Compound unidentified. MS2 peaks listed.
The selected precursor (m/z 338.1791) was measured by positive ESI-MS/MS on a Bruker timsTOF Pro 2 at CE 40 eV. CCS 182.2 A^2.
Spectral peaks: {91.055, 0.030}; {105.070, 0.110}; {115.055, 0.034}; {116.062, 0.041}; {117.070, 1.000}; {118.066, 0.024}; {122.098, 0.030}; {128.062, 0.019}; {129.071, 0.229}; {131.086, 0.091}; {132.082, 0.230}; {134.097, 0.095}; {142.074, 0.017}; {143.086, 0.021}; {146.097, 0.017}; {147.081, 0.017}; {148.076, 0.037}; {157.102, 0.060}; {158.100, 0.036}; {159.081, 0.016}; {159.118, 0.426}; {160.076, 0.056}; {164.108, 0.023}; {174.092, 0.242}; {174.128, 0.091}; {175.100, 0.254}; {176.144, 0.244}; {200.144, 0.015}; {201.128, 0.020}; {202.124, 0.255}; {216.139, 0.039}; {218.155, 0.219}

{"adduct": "[M+H]+", "formula": "C18H27NO3S", "groups": "amide, benzene ring", "smiles": "CCCC1c2ccccc2CCN1C(=O)CS(=O)(=O)C(C)(C)C"}
